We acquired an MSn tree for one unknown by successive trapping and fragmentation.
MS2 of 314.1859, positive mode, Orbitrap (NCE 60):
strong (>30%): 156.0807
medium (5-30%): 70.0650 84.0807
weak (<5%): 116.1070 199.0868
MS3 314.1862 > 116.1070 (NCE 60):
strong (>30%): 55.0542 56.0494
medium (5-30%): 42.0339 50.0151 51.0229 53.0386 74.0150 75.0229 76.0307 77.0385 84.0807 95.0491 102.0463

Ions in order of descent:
C18H24N3O2+ -(C12H10N2O)-> C6H14NO+
Which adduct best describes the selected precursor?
[M+H]+
Suggest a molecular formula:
C18H23N3O2
Q: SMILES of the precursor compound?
COC1CCN(C(=O)NCCc2cccc3cccnc23)CC1
